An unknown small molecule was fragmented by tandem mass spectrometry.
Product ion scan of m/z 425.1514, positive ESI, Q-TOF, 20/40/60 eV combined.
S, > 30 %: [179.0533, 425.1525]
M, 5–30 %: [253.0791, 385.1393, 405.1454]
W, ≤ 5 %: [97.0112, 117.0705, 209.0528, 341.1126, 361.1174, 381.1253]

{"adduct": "[M+H]+", "neutral_mass": "424.1432", "precursor_ion": "C21H24F3N2O2S+", "fragments": "405.1454 C21H23F2N2O2S+; 385.1393 C21H22FN2O2S+; 253.0791 C15H13N2S+", "neutral_losses": "FH (hydrogen fluoride) to 405.1454", "formula": "C21H23F3N2O2S", "rdbe": "10", "groups": "amide; aniline nitrogen; benzene ring; morpholine; thiophene; trifluoromethyl", "smiles": "c12cc(C(=O)Nc3ccc(N4CCOCC4)cc3C(F)(F)F)sc1CCCCC2"}
